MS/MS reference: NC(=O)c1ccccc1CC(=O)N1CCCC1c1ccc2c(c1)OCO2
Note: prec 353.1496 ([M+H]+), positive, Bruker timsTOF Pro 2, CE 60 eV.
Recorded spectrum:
s [> 30 %]: 117.071 115.055. m [5–30 %]: 145.066 145.029 135.045 134.061 128.050 127.055 117.034 91.055 89.040. w [≤ 5 %]: 77.040.
